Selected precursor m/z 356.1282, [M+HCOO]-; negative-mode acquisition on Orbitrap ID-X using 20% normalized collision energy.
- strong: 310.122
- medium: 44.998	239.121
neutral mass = 311.1304
formula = C14H21N3O3S
neutral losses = CH2O2 (formic acid from the adduct) to 310.122
smiles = O=C(NCC1(N2CCOCC2)CCSCC1)c1ccno1
